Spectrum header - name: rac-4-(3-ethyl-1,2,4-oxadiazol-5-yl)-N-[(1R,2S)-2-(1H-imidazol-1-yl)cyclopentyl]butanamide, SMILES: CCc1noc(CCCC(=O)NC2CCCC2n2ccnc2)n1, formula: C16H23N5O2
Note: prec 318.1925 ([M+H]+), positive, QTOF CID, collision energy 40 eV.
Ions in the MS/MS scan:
strong (>30%): 84.082 [C5H10N+] 69.046 [C3H5N2+] 167.082 [C8H11N2O2+]
medium (5-30%): 139.051 [C6H7N2O2+] 139.087 [C7H11N2O+] 111.056 [C5H7N2O+] 71.061 [C3H7N2+] 96.045 [C5H6NO+] 86.061 [C4H8NO+] 113.072 [C5H9N2O+] 152.119 [C8H14N3+] 318.193 [C16H24N5O2+] 248.141 [C13H18N3O2+]
weak (<5%): 176.119 [C10H14N3+] 188.119 [C11H14N3+]
Collision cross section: 171.6
